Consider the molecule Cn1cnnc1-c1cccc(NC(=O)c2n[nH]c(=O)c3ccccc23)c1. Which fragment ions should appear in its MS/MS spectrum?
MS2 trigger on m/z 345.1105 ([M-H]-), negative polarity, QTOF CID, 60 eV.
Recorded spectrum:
102.0344 373 C7H4N-
117.0344 51
117.0458 349 C7H5N2-
127.0262 32
127.0294 97 C8H3N2-
145.0402 999 C8H5N2O-
158.0609 22
